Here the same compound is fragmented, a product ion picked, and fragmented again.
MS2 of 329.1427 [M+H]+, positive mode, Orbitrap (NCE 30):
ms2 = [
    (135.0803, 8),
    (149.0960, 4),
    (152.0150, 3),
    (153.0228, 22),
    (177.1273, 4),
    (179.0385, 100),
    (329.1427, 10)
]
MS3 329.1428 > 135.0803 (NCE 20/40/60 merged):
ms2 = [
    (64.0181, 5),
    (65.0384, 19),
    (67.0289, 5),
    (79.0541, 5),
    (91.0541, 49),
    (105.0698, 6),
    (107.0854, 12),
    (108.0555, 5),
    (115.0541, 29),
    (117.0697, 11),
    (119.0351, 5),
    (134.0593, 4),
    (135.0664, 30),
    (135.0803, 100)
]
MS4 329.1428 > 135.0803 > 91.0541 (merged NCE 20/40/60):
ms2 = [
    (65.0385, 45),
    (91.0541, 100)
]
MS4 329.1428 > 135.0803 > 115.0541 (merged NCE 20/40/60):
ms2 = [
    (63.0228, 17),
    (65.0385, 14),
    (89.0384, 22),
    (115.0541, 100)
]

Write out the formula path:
C17H21N4OS+ -(C8H10N4S)-> C9H11O+ -(C2H4O)-> C7H7+
C17H21N4OS+ -(C8H10N4S)-> C9H11O+ -(H4O)-> C9H7+
Formula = C17H20N4OS
Smiles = Cc1ccc(C(C)C)c(OCCSc2ncnc3nc[nH]c23)c1
